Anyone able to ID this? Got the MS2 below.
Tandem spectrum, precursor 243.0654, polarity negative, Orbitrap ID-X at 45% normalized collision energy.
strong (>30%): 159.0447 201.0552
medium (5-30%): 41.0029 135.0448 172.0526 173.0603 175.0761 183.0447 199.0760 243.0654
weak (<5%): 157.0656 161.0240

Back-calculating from [M-H]-, 243.0654 + 1.0073 yields a neutral mass of 244.0727 Da.
At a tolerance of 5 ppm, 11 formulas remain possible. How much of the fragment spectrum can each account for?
C8H13N4O3P +0.6 ppm, 91%
C7H9FN6O3 +2.7 ppm, 91%
C14H12O4 -3.6 ppm, 100%
C6H14ClFN4O3 -4.8 ppm, 97%
Record: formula C14H12O4; mass accuracy -3.6 ppm; RDBE 9; chosen by fragment support.
Identify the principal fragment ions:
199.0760 C13H11O2-, loss of CO2
135.0448 C8H7O2-, loss of C6H4O2
Thus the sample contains piceatannol (C14H12O4), drawn as Oc1cc(O)cc(C=Cc2ccc(O)c(O)c2)c1.
Biosynthetic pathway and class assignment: Shikimates and Phenylpropanoids; Stilbenoids
